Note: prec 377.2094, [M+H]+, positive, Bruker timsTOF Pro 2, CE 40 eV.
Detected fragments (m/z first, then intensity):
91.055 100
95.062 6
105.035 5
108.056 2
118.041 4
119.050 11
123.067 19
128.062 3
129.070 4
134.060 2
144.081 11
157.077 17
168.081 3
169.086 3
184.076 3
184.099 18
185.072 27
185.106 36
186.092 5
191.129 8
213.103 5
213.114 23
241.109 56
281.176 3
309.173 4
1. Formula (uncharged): C21H24N6O
2. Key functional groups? amide, benzene ring, pyrazole
3. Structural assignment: CC1CC(n2nnc3c2CN(C(=O)c2ccc(Cn4cccn4)cc2)CC3)C1
